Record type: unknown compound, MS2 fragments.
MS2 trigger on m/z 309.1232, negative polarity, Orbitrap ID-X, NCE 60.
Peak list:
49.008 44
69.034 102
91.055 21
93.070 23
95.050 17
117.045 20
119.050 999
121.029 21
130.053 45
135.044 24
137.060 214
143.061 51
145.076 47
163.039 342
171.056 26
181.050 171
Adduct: [M-H]-
Neutral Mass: 310.1317
Formula: C18H18N2O3
Rdbe: 11
Groups: ketone; phenol; benzene ring; imidazole
Smiles: CCc1cc(C(=O)Cc2nc3ccccc3n2C)c(O)cc1O
